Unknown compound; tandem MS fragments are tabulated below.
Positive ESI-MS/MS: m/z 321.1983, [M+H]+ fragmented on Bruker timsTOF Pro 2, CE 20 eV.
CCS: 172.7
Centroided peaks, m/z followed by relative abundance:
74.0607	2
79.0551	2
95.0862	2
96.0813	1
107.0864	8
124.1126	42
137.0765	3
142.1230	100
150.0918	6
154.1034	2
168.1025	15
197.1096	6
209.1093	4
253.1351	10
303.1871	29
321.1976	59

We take [M+H]+, so the intact neutral weighs 321.1983 - 1.0073 = 320.1910 Da.
Q: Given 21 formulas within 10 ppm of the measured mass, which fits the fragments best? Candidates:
C18H25FN2O2 +3.2 ppm, 100%
C21H24N2O +6.7 ppm, 89%
C11H22F2N8O +8.0 ppm, 92%
C13H28N4O3S +8.8 ppm, 95%
The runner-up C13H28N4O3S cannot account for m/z 137.0765, which C18H25FN2O2 explains as C9H10F+.
Going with C18H25FN2O2 here - most fragments fit it, +3.2 ppm off, RDBE 7.
Subformula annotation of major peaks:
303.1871 C18H24FN2O+, loss of water (H2O)
253.1351 C13H18FN2O2+, loss of C5H8
197.1096 C10H14FN2O+, loss of C8H12O
168.1025 C9H14NO2+, loss of C9H12FN
150.0918 C9H12NO+, loss of C9H14FNO
142.1230 C8H16NO+, loss of C10H10FNO
124.1126 C8H14N+, loss of C10H12FNO2
Cleavage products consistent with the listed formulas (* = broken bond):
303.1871 *C1CCN(C(=O)NCCc2ccc(F)cc2C)C2(CCC2)C1
253.1351 *C(O)CCN(*)C(=O)NCCc1ccc(F)cc1C
197.1096 *N(*)C(=O)NCCc1ccc(F)cc1C
168.1025 *C(=O)N1CCC(O)CC12CCC2
These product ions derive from C(Cc1ccc(F)cc1C)NC(=O)N1CCC(O)CC12CCC2, molecular formula C18H25FN2O2.
